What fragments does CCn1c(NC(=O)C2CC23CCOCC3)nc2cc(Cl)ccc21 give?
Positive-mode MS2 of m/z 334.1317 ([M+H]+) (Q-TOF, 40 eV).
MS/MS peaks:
196.0642 (100) "C9H11ClN3+"; 168.0330 (12) "C7H7ClN3+"; 91.0551 (9) "C7H7+"; 93.0707 (8) "C7H9+"; 77.0395 (7) "C6H5+"; 222.0440 (6) "C10H9ClN3O+"; 167.0258 (4); 194.0118 (2) "C8H5ClN3O+"
